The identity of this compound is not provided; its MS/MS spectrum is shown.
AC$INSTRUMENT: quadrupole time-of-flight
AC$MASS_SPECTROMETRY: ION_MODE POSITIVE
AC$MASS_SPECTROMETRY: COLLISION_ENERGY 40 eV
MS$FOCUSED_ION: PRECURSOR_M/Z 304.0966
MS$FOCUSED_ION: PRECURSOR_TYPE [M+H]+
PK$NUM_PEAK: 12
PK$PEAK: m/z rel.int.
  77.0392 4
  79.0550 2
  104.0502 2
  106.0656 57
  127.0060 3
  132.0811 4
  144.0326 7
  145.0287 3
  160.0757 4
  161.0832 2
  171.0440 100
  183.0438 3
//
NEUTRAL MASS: 303.0887
FORMULA: C14H14ClN5O
SMILES: Nc1ncnc(NC2CCN(c3ccccc3)C2=O)c1Cl
NAME: 3-[(6-amino-5-chloropyrimidin-4-yl)amino]-1-phenylpyrrolidin-2-one
